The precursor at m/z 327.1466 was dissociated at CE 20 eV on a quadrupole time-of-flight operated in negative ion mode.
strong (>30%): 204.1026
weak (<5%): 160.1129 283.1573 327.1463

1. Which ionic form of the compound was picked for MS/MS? [M-H]-
2. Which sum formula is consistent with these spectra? C17H20N4O3
3. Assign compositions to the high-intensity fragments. 204.1026 C12H14NO2-
4. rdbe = 10
5. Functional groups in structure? carboxylic acid, urea, benzene ring, piperidine, pyrazole
6. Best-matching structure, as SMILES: c1ccc(C(=O)O)c(C2CCN(C(=O)Nc3cnn(C)c3)CC2)c1
